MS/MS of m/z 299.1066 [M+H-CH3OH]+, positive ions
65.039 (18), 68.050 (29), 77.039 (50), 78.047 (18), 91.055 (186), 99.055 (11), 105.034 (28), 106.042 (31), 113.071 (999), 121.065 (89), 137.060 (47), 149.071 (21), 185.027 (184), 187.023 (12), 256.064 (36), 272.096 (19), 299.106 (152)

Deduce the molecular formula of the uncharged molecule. C14H22N2O5S
Major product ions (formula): 256.064 C11H14NO4S+, 185.027 C8H9O3S+, 121.065 C8H9O+, 113.071 C5H9N2O+, 106.042 C7H6O+, 91.055 C7H7+, 77.039 C6H5+
Give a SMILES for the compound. COCCN(C(C)C(N)=O)S(=O)(=O)c1ccc(OC)c(C)c1
MS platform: Bruker timsTOF Pro 2
Energy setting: stepped 20/40/60 eV
Collision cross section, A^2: 169.4
